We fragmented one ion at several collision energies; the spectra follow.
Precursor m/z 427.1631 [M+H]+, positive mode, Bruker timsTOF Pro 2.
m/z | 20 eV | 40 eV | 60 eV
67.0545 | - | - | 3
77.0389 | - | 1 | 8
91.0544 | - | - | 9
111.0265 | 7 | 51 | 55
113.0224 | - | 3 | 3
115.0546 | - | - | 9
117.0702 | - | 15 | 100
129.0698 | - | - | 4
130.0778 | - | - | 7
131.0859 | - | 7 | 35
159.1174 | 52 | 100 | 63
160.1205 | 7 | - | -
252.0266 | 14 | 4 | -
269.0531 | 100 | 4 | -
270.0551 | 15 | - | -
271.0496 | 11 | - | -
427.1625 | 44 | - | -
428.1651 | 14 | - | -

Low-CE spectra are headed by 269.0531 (C10H13N4OS2+); high-CE spectra are headed by 117.0702 (C9H9+).
Question: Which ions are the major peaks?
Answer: 269.0531 C10H13N4OS2+, 252.0266 C10H10N3OS2+, 159.1174 C12H15+, 131.0859 C10H11+, 117.0702 C9H9+, 111.0265 C6H7S+
Question: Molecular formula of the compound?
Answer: C22H26N4OS2
Question: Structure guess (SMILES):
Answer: C1CCc2ccc(C(C)NC(=O)CSc3nncn3CCc3cccs3)cc2C1
